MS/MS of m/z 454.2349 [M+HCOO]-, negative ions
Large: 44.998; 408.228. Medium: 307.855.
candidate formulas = C24H31N3O3 (+0.4 ppm), C12H31F4N9S (+1.9 ppm), C19H32ClN7O (+2.5 ppm), C21H38ClF2NS (-3.6 ppm); 26 CHNOPSFCl formulas within 5 ppm
formula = C24H31N3O3
fragments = 408.228 C24H30N3O3-
groups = amide, methoxy, tertiary amine, benzene ring, piperidine
smiles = O=C(CN1CCC(C(=O)NCCc2ccc(OC)cc2)CC1)Nc1ccc(C)cc1
instrument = Orbitrap ID-X
collision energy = NCE 15%
